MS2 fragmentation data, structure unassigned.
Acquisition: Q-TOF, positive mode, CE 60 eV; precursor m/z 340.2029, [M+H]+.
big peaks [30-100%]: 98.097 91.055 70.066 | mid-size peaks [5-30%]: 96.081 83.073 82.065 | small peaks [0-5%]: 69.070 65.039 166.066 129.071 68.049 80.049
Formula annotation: C20H25N3O2
Structural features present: amide; tertiary amine; benzene ring; pyridine; piperidine
Propose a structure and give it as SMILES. CN1CCC(N(C)C(=O)c2ccnc(OCc3ccccc3)c2)CC1
